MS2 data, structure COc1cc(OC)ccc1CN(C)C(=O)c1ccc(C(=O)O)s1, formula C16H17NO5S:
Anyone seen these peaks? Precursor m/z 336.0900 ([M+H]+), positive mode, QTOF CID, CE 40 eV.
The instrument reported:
over 30%: m/z 151.0757,121.0663,154.9800,91.0551
5 to 30%: m/z 151.0817,77.0386,149.0709
up to 5%: m/z 119.0477,93.0700,110.9911,112.0239
CCS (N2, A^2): 175.2
